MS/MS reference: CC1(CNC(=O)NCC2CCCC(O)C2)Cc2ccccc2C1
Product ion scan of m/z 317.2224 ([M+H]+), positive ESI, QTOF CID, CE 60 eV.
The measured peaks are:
mz,intensity
95.086,999
117.070,637
91.055,548
145.102,394
115.055,297
105.070,293
130.078,291
67.055,260
